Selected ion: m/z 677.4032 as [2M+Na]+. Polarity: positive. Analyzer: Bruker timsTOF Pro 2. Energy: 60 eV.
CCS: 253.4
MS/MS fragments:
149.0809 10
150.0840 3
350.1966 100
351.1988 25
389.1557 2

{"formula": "C18H25N5O", "smiles": "CN(Cc1ncnn1C)C(=O)NC1CCCC1Cc1ccccc1", "name": "1-(2-benzylcyclopentyl)-3-methyl-3-[(1-methyl-1H-1,2,4-triazol-5-yl)methyl]urea"}
